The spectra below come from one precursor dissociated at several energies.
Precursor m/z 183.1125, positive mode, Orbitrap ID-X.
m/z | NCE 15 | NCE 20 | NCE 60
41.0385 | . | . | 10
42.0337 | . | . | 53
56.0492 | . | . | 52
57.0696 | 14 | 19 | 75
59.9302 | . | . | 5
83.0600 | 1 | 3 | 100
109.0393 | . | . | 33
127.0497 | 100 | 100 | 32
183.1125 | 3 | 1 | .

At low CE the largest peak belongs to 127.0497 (C5H7N2O2+); by high CE, 83.0600 (C4H7N2+) is largest.
adduct: [M+H]+
formula: C9H14N2O2
smiles: Cc1c(C(=O)O)cnn1C(C)(C)C
